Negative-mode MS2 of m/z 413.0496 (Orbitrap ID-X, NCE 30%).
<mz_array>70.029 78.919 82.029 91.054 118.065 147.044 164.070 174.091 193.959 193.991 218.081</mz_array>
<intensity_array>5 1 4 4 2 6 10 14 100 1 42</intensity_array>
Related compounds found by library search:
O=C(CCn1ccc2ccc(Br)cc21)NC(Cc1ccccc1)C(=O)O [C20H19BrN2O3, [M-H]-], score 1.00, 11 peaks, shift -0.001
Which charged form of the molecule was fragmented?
[M-H]-
Formula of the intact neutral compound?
C20H19BrN2O3
Substructure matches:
carboxylic acid; amide; benzene ring; indole; aryl bromide
Enter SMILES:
O=C(CCn1ccc2cc(Br)ccc21)NC(Cc1ccccc1)C(=O)O
